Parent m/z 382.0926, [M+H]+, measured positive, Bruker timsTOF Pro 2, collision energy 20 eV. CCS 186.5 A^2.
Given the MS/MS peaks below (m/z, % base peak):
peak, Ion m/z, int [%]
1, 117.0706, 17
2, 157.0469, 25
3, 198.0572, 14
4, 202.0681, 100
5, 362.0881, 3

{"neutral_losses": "FH (hydrogen fluoride) to 362.0881", "formula": "C18H17F2NO4S", "smiles": "O=C(Cc1ccc(OC(F)F)cc1)NC1CS(=O)(=O)Cc2ccccc21"}
